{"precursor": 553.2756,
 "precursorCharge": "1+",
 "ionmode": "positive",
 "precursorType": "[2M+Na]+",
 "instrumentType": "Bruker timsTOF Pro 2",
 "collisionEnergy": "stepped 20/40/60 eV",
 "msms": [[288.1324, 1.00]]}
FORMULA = C13H19N3O3
FRAGMENTS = 288.1324 C13H19N3NaO3+
RDBE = 6
